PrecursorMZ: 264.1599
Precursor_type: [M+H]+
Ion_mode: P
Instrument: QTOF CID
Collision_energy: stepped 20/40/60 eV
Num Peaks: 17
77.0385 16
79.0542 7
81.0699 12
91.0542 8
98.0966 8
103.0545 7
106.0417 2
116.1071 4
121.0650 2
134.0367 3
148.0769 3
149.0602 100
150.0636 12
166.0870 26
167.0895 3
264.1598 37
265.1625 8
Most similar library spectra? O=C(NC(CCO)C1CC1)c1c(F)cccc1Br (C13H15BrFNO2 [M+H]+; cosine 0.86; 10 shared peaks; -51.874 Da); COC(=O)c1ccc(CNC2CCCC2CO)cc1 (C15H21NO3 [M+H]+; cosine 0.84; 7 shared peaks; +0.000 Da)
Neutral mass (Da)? 263.1521
Give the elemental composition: C15H21NO3
Any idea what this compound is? 4-ethyl-2-hydroxy-N-(3-hydroxy-2,2-dimethylcyclobutyl)benzamide
Q: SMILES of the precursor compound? c1(CC)ccc(C(=O)NC2CC(O)C2(C)C)c(O)c1
